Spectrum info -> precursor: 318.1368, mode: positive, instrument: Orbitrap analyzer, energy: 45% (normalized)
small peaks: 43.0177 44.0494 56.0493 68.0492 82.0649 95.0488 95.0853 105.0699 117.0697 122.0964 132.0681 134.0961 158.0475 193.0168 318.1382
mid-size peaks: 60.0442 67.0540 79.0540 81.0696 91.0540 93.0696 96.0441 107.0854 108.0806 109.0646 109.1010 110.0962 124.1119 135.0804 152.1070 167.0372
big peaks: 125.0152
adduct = [M+H]+
formula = C17H20ClN3O
fragments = 125.0152 C7H6Cl+; 109.1010 C8H13+; 93.0696 C7H9+; 81.0696 C6H9+; 67.0540 C5H7+
diagnostic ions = 125.0152 = chlorobenzyl; 91.0540 = benzyl/tropylium
smiles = Clc1ccc(Cc2noc(CC3CC4CCC(C3)N4)n2)cc1
